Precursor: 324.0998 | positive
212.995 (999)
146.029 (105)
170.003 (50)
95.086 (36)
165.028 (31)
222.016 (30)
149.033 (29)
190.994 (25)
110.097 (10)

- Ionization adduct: [M+H]+
- Possible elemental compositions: C15H10FN7O (-1.7 ppm), C12H16F3N3O2S (+3.1 ppm), C13H15FN5O2P (-6.9 ppm); 63 CHNOPSFCl formulas within 10 ppm
- Anyone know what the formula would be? C12H16F3N3O2S
- Which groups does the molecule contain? sulfonamide, pyrrolidine, pyrazole, trifluoromethyl
- Any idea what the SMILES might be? Cn1cc(S(=O)(=O)N2CCC3(CCC3)C2)c(C(F)(F)F)n1
- MS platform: Bruker timsTOF Pro 2
- Energy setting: 40 eV
- Collision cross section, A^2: 163.5
